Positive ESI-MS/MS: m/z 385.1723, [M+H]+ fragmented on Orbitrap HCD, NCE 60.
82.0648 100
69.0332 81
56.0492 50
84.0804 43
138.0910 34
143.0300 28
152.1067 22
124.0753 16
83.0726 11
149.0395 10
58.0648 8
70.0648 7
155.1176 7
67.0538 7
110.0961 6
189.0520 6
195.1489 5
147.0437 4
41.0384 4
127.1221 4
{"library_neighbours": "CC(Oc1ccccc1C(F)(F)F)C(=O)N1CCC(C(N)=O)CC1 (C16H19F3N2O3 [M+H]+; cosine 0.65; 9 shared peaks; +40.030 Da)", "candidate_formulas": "C14H24ClF3N6O (-0.5 ppm), C15H30FN2O4PS (+0.6 ppm), C27H25Cl (+1.4 ppm), C14H26F2N4O4S (+1.9 ppm), C19H23F3N2O3 (-2.7 ppm); 50 CHNOPSFCl formulas within 5 ppm", "formula": "C19H23F3N2O3", "diagnostic_ions": "84.0804 = tetrahydropyridinium (piperidine type)", "rdbe": "8", "smiles": "CC(Oc1ccccc1C(F)(F)F)C(=O)N1CCC(NC(=O)C2CC2)CC1"}
